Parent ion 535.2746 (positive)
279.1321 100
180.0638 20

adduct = [2M+Na]+
formula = C12H20N2O4
fragments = 279.1321 C12H20N2NaO4+, 180.0638 C7H11NNaO3+
smiles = CCN(CCC(=O)O)C(=O)C1CCN(C)C(=O)C1
name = 3-[N-ethyl-1-(1-methyl-2-oxopiperidin-4-yl)formamido]propanoic acid
instrument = Bruker timsTOF Pro 2
collision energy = 20/40/60 eV combined
ccs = 212.5
